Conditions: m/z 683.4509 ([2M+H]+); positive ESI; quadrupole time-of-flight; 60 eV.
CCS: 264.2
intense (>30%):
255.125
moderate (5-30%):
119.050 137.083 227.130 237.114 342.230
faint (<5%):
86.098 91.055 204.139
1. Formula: C19H27N5O
2. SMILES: CCN(Cc1ccc(C(=O)N2CCC(c3nnc[nH]3)C2)cc1)C(C)C
3. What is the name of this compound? ethyl(propan-2-yl)({4-[3-(4H-1,2,4-triazol-3-yl)pyrrolidine-1-carbonyl]phenyl}methyl)amine
